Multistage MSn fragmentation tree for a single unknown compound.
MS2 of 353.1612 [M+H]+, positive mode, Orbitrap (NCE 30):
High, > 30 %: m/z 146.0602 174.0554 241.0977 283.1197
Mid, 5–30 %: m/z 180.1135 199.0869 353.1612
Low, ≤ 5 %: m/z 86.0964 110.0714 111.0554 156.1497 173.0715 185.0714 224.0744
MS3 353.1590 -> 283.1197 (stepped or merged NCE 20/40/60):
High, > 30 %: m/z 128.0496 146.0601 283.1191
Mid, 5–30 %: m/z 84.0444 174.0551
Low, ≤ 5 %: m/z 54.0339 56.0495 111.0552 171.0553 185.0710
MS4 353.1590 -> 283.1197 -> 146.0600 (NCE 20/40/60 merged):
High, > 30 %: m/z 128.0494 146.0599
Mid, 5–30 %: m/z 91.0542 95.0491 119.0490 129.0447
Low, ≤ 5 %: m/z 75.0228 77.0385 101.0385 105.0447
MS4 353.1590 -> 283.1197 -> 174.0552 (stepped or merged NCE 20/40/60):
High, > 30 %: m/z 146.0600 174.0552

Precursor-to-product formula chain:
C19H21N4O3+ -(C4H6O)-> C15H15N4O2+
Question: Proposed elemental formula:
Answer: C19H20N4O3
Question: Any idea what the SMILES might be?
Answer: CC(C)c1nc(C2CN(C(=O)c3ccc4ccccc4n3)CCO2)no1
